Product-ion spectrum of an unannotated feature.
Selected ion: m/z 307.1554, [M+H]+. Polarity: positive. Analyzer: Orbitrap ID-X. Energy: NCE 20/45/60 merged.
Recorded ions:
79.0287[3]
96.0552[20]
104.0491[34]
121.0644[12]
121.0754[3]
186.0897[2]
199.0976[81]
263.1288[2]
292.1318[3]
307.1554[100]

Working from [M+H]+: M = 307.1554 - 1.0073 = 306.1481 Da.
Within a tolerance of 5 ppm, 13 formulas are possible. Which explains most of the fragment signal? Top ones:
C18H18N4O +0.2 ppm, 100%
C8H16F2N10O +1.5 ppm, 100%
C15H19FN4O2 -3.5 ppm, 99%
Result: C18H18N4O (+0.2 ppm, RDBE 12). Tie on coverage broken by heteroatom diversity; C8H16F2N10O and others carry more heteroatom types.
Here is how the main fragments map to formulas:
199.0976 C11H11N4+, loss of C7H8O
121.0644 C8H9O+, loss of C10H10N4; methoxybenzyl
Product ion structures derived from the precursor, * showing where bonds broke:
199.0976 *Cc1c(N)nc(-c2ccccc2)nc1N
121.0644 *Cc1ccc(OC)cc1
The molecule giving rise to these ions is c1cc(Cc2c(N)nc(-c3ccccc3)nc2N)ccc1OC (C18H18N4O).
